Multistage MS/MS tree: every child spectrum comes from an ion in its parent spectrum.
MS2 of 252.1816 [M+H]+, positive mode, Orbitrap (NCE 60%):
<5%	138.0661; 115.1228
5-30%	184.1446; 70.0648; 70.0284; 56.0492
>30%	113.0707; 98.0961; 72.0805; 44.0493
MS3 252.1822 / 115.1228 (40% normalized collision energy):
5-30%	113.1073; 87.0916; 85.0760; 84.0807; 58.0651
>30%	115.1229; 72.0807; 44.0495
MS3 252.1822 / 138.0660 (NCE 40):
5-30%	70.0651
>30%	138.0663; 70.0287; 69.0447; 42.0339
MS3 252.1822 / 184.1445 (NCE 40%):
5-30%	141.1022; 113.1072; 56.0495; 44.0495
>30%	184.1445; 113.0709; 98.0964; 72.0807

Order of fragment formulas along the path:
C12H22N5O+, minus C6H7N3O gives C6H15N2+
C12H22N5O+, minus C6H14N2 gives C6H8N3O+
C12H22N5O+, minus C3H4N2 gives C9H18N3O+
- what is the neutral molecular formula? C12H21N5O
- Structure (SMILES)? CCN1CCN(C(=O)NCCn2ccnc2)CC1
